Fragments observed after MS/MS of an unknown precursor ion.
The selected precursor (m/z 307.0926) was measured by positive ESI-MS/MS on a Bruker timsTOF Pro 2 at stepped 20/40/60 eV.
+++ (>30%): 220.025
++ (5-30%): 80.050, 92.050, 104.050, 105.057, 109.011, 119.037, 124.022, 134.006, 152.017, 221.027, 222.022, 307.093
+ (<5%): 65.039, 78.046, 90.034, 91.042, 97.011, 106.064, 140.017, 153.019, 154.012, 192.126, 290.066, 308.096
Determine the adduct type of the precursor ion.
[M+H]+
Anyone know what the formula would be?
C12H16F2N2O3S
Structure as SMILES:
CC(C)(CNc1ccccc1S(=O)(=O)C(F)F)C(N)=O
